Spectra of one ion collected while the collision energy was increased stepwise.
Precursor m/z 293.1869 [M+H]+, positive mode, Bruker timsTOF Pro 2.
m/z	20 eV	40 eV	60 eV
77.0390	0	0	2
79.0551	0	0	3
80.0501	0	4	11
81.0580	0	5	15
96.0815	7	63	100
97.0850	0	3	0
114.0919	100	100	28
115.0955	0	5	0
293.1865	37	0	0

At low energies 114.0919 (C6H12NO+) dominates the spectrum; 96.0815 (C6H10N+) does so at high energies.
What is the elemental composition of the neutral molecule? C16H24N2O3
Suggested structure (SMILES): CCOc1cccc(CNC(=O)C2(C)CC(O)CN2C)c1
